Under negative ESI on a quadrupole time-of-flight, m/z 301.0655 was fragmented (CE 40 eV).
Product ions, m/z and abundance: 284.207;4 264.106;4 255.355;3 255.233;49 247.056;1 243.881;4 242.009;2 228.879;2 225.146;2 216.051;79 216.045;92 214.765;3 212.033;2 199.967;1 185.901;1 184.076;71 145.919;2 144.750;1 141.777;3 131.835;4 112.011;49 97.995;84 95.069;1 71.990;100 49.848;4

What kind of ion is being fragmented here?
[M-H]-
Candidate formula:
C15H14N2O3S
Enter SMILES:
c1sc(CNC(=O)c2ccc3c(c2)CCC3)nc1C(=O)O
